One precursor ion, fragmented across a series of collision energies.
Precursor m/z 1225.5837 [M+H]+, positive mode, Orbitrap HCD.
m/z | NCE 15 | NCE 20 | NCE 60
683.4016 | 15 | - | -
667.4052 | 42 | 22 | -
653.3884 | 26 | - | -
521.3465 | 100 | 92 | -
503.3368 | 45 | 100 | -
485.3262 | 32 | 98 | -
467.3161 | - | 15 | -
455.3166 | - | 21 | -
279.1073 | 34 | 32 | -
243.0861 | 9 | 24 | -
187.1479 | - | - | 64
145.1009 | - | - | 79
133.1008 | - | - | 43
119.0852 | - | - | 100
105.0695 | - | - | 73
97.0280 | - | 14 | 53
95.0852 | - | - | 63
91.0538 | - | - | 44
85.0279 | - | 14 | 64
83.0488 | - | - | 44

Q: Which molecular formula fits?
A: C57H92O28
Q: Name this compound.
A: Platycodin D
Q: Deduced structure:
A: CC1OC(OC2C(OC(=O)C34CCC(C)(C)CC3C3=CCC5C6(C)CC(O)C(OC7OC(CO)C(O)C(O)C7O)C(CO)(CO)C6CCC5(C)C3(C)CC4O)OCC(O)C2O)C(O)C(O)C1OC1OCC(O)C(OC2OCC(O)(CO)C2O)C1O
Q: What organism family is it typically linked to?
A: Campanulaceae
